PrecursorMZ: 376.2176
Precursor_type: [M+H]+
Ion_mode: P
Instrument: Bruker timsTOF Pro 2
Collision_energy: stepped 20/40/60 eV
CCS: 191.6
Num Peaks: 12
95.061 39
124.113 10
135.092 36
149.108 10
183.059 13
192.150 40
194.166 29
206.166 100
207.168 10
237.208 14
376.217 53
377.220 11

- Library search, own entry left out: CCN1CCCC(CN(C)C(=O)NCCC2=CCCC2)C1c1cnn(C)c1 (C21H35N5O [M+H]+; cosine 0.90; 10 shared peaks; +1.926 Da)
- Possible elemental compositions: C20H35Cl2NO (+2.0 ppm), C19H29N5OS (+2.8 ppm), C10H28F2N9O2P (+8.4 ppm), C19H26FN5O2 (+8.7 ppm); 40 CHNOPSFCl formulas within 10 ppm
- Assigned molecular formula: C19H29N5OS
- Ion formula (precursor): C19H30N5OS+
- What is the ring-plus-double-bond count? 8
- Which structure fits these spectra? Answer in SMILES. CCN1CCCC(CN(C)C(=O)Nc2cscc2C)C1c1cnn(C)c1
